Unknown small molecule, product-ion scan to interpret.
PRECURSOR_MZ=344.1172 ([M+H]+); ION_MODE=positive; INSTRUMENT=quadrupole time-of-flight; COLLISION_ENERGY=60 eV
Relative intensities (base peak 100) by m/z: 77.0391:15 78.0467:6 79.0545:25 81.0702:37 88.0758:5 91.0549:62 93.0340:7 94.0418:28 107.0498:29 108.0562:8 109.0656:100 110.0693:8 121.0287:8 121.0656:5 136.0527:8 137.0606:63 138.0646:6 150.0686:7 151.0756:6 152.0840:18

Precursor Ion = C15H22NO6S+
Fragments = 137.0606 C8H9O2+, 109.0656 C7H9O+, 107.0498 C7H7O+, 94.0418 C6H6O+, 91.0549 C7H7+
Formula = C15H21NO6S
Rdbe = 6
Smiles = COc1cc(C)c(S(=O)(=O)CC(=O)N2CCOCC2)cc1OC
